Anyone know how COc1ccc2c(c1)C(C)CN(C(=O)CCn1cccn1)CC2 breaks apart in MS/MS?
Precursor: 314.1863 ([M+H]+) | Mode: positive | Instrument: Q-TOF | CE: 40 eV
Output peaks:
192.1388 : 100% "C12H18NO+", 175.1120 : 37% "C12H15O+", 123.0558 : 32% "C6H7N2O+", 163.1121 : 26% "C11H15O+", 246.1495 : 18% "C15H20NO2+", 135.0808 : 13% "C9H11O+", 190.1230 : 12% "C12H16NO+", 69.0453 : 9% "C3H5N2+"
CCS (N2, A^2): 169.5
